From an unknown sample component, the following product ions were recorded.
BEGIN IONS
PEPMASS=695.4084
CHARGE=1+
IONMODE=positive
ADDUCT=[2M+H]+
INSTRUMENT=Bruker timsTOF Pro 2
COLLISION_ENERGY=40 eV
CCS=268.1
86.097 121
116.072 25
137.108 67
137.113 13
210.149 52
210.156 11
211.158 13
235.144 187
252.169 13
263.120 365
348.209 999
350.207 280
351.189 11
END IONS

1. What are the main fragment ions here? 235.144 C13H19N2O2+; 137.108 C8H13N2+; 86.097 C5H12N+
2. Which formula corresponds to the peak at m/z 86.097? C5H12N+
3. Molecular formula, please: C19H26FN3O2
4. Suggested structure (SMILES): CC(C)CN1CC(C(=O)N2CCN(c3ccccc3F)CC2)CC1=O
5. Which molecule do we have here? 4-[4-(2-fluorophenyl)piperazine-1-carbonyl]-1-(2-methylpropyl)pyrrolidin-2-one
